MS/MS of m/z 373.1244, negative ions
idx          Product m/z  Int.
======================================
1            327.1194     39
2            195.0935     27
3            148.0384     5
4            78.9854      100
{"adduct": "[M+HCOO]-", "formula": "C15H21FN2O3S", "fragments": "327.1194 C15H20FN2O3S-, 195.0935 C10H12FN2O-, 78.9854 CH3O2S-", "smiles": "CS(=O)(=O)C1CCN(C(=O)NCCCc2cccc(F)c2)C1", "instrument": "Bruker timsTOF Pro 2", "collision_energy": "20/40 eV combined", "ccs": "187.1"}
